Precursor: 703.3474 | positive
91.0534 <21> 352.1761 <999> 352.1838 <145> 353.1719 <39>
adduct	[2M+H]+
formula	C19H21N5O2
precursor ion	C38H43N10O4+
fragments	352.1761 C19H22N5O2+
smiles	OC1C2CC(CNc3ccc4nnc(-c5ccccc5)n4n3)C(C2)C1O
instrument	Bruker timsTOF Pro 2
collision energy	60 eV
ccs	262.4
